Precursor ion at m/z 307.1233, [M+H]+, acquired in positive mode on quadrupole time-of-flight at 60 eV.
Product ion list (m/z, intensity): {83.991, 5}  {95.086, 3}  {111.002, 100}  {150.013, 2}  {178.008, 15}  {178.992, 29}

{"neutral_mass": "306.1150", "precursor_ion": "C14H19N4O2S+", "formula": "C14H18N4O2S", "groups": "amide; primary amine; thiazole; pyrimidine", "smiles": "c1csc2ncc(C(=O)NC3CCCCC3CN)c(=O)n12"}
